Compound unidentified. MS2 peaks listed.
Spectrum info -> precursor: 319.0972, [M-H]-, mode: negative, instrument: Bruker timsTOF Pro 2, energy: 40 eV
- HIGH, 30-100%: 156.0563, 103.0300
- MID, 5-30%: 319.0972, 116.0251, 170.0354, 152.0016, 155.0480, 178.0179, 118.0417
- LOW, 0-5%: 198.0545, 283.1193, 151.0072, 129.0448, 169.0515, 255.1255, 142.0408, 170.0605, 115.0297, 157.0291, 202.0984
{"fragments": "170.0354 C9H4N3O-; 156.0563 C9H6N3-; 152.0016 C6H3ClN3-; 116.0251 C6H2N3-; 103.0300 C6H3N2-", "formula": "C15H17ClN4O2", "rdbe": "9", "groups": "lactam; nitrile; pyridine; aryl chloride", "smiles": "N#Cc1cnc(NC2CCN(C3CCOCC3)C2=O)c(Cl)c1"}
